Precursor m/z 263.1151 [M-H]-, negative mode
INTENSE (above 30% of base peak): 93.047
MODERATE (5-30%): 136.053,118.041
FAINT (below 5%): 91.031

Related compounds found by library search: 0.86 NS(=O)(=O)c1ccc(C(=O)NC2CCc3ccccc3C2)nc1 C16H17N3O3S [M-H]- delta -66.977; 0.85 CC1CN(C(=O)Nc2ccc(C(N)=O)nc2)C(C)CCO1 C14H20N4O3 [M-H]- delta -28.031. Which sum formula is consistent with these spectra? C12H16N4O3. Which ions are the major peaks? 136.053 C6H6N3O-, 118.041 C6H4N3-, 93.047 C5H5N2-, 91.031 C5H3N2-. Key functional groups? amide, urea, pyridine. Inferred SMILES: CC1(NC(=O)Nc2ccc(C(N)=O)nc2)CCOC1. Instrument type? Bruker timsTOF Pro 2. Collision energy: 60 eV. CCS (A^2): 164.5.
